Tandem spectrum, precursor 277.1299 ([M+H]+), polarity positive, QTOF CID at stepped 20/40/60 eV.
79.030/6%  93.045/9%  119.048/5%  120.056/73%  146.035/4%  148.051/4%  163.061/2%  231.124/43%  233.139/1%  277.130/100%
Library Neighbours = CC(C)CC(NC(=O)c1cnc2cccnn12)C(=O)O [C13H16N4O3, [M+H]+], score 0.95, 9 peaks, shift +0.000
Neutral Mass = 276.1222
Candidate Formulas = C13H16N4O3 (+1.4 ppm), C11H18F2N4S (+2.2 ppm), C9H20F3N2O2P (+4.3 ppm), C11H13FN8 (-7.6 ppm); 16 CHNOPSFCl formulas within 10 ppm
Formula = C13H16N4O3
Fragments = 231.124 C12H15N4O+; 146.035 C7H4N3O+; 120.056 C6H6N3+
Neutral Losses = CH2O2 (formic acid (or H2O + CO)) to 231.124
Smiles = CCCCC(NC(=O)c1cnc2cccnn12)C(=O)O
